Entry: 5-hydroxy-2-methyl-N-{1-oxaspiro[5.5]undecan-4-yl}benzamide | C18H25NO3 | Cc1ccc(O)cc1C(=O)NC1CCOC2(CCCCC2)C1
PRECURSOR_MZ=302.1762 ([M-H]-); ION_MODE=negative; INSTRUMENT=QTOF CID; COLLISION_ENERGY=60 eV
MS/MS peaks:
77.040:5 <C6H5->
78.047:2 <C6H6->
104.049:2 <C7H6N->
105.035:21 <C7H5O->
106.042:20 <C7H6O->
107.050:100 <C7H7O->
132.045:13 <C8H6NO->
173.051:2
188.068:4
300.158:2
Ion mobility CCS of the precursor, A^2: 186.0
